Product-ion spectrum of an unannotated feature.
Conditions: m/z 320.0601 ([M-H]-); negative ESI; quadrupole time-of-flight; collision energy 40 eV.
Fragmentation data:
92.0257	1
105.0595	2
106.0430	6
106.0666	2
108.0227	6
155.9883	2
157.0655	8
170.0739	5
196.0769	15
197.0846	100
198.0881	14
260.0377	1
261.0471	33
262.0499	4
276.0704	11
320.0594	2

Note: [M-H]- assumed; M = 320.0601 + 1.0073 = 321.0674 Da.
72 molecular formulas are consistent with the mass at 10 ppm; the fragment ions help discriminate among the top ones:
C15H15NO5S +0.9 ppm, 98%
C14H13FN3O3P -1.5 ppm, 100%
C9H13F5N3O2P +2.6 ppm, 100%
C12H16FNO6S -2.7 ppm, 100%
C12H13F2NO7 +4.3 ppm, 100%
Fragment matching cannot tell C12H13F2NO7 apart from C15H15NO5S; the correct formula is C15H15NO5S (+0.9 ppm, RDBE 9).
My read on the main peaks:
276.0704 C14H14NO3S-, loss of carbon dioxide (CO2)
261.0471 C13H11NO3S-, loss of C2H3O2
106.0430 C7H6O-, loss of C8H8NO4S
The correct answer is 4-(4-methoxybenzenesulfonamido)-2-methylbenzoic acid, C15H15NO5S, SMILES COc1ccc(S(=O)(=O)Nc2ccc(C(=O)O)c(C)c2)cc1.
